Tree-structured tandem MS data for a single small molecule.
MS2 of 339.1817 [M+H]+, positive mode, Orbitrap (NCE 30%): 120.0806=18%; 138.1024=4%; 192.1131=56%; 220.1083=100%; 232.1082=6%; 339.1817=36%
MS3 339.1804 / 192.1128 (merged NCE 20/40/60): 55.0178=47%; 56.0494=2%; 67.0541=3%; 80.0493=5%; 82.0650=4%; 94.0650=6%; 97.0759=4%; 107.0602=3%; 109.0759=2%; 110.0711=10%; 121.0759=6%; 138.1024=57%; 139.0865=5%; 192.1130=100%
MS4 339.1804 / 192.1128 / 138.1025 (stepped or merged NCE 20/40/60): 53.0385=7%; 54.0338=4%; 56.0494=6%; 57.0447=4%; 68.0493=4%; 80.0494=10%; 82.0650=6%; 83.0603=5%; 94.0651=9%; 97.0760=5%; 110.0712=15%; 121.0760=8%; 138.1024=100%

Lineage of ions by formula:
C19H23N4O2+, minus C9H9NO gives C10H14N3O+, minus C3H2O gives C7H12N3+
Molecular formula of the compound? C19H22N4O2
Q: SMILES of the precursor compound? Cc1ccc(N2CC(C(=O)Nc3c4c(nn3C)CCC4)CC2=O)cc1
